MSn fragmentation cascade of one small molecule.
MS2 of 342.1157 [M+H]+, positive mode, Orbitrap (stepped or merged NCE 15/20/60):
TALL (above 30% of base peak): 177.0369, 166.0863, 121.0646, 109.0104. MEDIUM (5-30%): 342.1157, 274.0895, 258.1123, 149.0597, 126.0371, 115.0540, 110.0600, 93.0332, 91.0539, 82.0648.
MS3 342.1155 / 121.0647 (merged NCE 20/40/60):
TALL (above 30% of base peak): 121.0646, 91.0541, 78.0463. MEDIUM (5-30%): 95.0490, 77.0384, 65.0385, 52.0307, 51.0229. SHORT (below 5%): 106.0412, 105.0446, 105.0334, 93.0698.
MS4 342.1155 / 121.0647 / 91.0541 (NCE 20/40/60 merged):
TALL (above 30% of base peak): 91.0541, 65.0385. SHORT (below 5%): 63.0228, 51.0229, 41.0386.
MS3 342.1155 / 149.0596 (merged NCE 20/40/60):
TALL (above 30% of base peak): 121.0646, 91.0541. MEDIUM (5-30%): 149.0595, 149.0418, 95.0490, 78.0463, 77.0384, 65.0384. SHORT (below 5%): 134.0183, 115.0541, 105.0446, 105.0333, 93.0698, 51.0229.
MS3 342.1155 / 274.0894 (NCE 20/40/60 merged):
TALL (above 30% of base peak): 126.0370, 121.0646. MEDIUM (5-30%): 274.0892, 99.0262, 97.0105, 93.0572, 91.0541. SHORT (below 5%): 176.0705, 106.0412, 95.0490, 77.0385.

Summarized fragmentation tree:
C19H20NO3S+, minus C11H11NO2S gives C8H9O+, minus CH2O gives C7H7+
C19H20NO3S+, minus C10H11NOS gives C9H9O2+
C19H20NO3S+, minus C4H4O gives C15H16NO2S+
{"formula": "C19H19NO3S", "smiles": "COc1cccc(CC(=O)NCC(c2ccco2)c2cccs2)c1"}
